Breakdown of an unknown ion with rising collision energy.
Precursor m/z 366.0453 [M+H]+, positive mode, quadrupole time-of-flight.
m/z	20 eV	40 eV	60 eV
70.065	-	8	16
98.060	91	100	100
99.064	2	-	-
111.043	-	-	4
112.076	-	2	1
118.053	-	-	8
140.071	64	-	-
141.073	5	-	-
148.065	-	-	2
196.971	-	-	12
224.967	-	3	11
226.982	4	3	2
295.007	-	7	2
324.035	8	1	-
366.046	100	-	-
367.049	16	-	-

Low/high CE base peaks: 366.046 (C15H17BrN3O3+) / 98.060 (C5H8NO+).
Formula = C15H16BrN3O3
Smiles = CC(=O)N1CCC(C(=O)N2CC(=O)Nc3ccc(Br)cc32)C1
